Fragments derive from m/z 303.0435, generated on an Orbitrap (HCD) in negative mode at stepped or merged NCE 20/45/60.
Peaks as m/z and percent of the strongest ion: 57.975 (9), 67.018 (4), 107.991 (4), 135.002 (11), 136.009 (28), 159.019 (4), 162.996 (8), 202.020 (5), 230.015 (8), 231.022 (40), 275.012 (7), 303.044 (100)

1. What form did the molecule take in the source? [M-H]-
2. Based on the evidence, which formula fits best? C14H12N2O4S
3. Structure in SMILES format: CCOC(=O)c1sc(NC(=O)c2ccco2)c(C#N)c1C
